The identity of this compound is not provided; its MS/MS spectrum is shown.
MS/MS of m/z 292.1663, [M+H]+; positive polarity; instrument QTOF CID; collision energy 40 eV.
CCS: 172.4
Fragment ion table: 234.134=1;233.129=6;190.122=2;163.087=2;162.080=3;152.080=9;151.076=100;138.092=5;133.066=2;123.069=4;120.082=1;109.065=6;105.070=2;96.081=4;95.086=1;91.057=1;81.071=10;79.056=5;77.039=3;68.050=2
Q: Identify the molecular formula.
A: C15H21N3O3
Q: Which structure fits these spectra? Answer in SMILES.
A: C(C)(=O)NC(C)(C)c1noc(-c2cc(C(C)C)oc2C)n1
